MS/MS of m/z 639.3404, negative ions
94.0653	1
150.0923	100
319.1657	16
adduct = [2M-H]-
formula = C17H24N2O4
smiles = CC1(C)CCc2onc(C(=O)N3CCCCC3CC(=O)O)c2C1
name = 2-[1-(5,5-dimethyl-4,5,6,7-tetrahydro-1,2-benzoxazole-3-carbonyl)piperidin-2-yl]acetic acid
instrument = Bruker timsTOF Pro 2
collision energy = 60 eV
ccs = 247.4
